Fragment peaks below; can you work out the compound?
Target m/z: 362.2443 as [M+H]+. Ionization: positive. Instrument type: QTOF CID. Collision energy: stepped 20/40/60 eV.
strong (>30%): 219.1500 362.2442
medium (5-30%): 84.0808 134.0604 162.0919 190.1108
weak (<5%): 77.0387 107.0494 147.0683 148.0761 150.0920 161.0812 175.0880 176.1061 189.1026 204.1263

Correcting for [M+H]+, the parent compound comes out at 362.2443 - 1.0073 = 361.2370 Da.
For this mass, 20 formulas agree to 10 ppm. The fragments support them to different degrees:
C20H31N3O3 +1.3 ppm, 97%
C16H27N9O +8.8 ppm, 98%
C25H31NO -9.8 ppm, 35%
Fragment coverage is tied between C20H31N3O3 and C16H27N9O; the assignment is C20H31N3O3 (+1.3 ppm, RDBE 7).
Formulas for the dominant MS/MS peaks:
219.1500 C13H19N2O+, loss of C7H13NO2
204.1263 C12H16N2O+, loss of C8H16NO2
190.1108 C11H14N2O+, loss of C9H18NO2
162.0919 C10H12NO+, loss of C10H20N2O2
150.0920 C9H12NO+, loss of C11H20N2O2
134.0604 C8H8NO+, loss of C12H24N2O2
107.0494 C7H7O+, loss of C13H25N3O2
84.0808 C5H10N+, loss of C15H22N2O3
Which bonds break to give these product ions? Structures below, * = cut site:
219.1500 *C(C)N1CCN(c2cccc(OC)c2)CC1
190.1108 *N1CCN(c2cccc(OC)c2)CC1
107.0494 *c1cccc(OC)c1
Answer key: 1-(2,6-dimethylmorpholin-4-yl)-2-[4-(3-methoxyphenyl)piperazin-1-yl]propan-1-one (C20H31N3O3); SMILES COc1cccc(N2CCN(C(C)C(=O)N3CC(C)OC(C)C3)CC2)c1
